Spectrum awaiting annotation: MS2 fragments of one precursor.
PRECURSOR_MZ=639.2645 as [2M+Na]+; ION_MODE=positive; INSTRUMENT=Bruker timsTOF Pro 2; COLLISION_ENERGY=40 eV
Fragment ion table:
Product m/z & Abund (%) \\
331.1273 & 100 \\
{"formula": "C15H20N2O5", "groups": "carboxylic acid, amide, piperidine, furan", "smiles": "OC(=O)C1CCCN(C(=O)CN(C)C(=O)c2ccc(C)o2)C1"}
